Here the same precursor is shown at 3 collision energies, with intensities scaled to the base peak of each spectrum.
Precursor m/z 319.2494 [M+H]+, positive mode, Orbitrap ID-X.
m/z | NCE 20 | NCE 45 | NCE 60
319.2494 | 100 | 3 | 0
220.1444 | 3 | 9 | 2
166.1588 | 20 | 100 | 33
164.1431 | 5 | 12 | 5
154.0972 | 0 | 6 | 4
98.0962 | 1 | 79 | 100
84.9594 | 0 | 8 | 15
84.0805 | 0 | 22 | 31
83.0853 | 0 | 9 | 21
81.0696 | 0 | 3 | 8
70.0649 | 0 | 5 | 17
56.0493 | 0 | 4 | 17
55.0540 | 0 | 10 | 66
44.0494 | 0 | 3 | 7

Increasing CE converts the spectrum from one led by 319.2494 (C18H31N4O+) to one led by 98.0962 (C6H12N+).
Question: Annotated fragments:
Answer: 166.1588 C11H20N+, 164.1431 C11H18N+, 98.0962 C6H12N+, 84.0805 C5H10N+, 83.0853 C6H11+, 70.0649 C4H8N+, 56.0493 C3H6N+, 55.0540 C4H7+
Question: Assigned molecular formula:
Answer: C18H30N4O
Question: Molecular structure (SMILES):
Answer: COCc1nc(C)cc(NC2CCN(CC3CCCC3)CC2)n1
